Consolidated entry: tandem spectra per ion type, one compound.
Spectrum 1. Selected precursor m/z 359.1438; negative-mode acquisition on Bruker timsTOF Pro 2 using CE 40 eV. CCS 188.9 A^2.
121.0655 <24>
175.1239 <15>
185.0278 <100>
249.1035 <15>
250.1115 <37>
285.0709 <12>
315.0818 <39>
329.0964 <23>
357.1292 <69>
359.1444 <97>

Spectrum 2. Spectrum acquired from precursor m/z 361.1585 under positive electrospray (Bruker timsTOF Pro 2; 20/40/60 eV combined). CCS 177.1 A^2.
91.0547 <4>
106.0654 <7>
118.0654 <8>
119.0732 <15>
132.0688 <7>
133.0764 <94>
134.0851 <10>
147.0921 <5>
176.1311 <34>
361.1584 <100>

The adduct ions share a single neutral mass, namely 360.1511 from 359.1438 as [M-H]-; 360.1512 from 361.1585 as [M+H]+.
FORMULA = C19H24N2O3S
FRAGMENTS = from the [M-H]- precursor, 329.0964 C17H17N2O3S-, 315.0818 C16H15N2O3S-, 185.0278 C8H9O3S-, 175.1239 C11H15N2-, 121.0655 C8H9O-
SMILES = CCCN1Cc2cccc(NS(=O)(=O)c3cccc(COC)c3)c2C1
